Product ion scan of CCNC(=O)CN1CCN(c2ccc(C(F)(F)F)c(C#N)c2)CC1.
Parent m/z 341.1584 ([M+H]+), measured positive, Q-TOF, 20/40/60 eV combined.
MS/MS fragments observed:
MZ = { 98.084, 152.031, 170.022, 177.027, 197.033, 199.111, 205.058, 225.064, 238.059, 253.083, 268.107, 341.159 };
I = { 2, 2, 9, 4, 27, 3, 9, 28, 3, 14, 100, 62 };
CCS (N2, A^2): 181.6
